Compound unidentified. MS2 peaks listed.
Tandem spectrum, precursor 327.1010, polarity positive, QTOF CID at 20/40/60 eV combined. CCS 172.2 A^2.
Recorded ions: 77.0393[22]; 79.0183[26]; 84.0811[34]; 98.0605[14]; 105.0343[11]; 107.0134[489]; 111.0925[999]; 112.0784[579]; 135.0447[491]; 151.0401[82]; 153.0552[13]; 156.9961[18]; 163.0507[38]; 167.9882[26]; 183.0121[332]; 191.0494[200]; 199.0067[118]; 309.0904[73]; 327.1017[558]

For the [M+H]+ case the neutral comes to 327.1010 - 1.0073 = 326.0937 Da.
79 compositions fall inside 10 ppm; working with C14H18N2O5S (+0.2 ppm; RDBE 7).
Fragment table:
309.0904 C14H17N2O4S+, loss of water (H2O)
199.0067 C8H7O4S+, loss of C6H12N2O
183.0121 C8H7O3S+, loss of C6H12N2O2
135.0447 C8H7O2+, loss of C6H12N2O3S
112.0784 C6H10NO+, loss of C8H9NO4S
111.0925 C6H11N2+, loss of C8H8O5S
107.0134 C6H3O2+, loss of C8H16N2O3S
84.0811 C5H10N+, loss of C9H9NO5S
Which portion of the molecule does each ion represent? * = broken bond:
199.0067 *S(=O)(=O)c1ccc2c(c1)OCCO2
135.0447 *c1ccc2c(c1)OCCO2
112.0784 *CCN1CCCC1=O
Which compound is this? N-[2-(2-oxopyrrolidin-1-yl)ethyl]-2,3-dihydro-1,4-benzodioxine-6-sulfonamide, C14H18N2O5S, SMILES C1CC(=O)N(CCNS(=O)(=O)c2ccc3c(c2)OCCO3)C1.
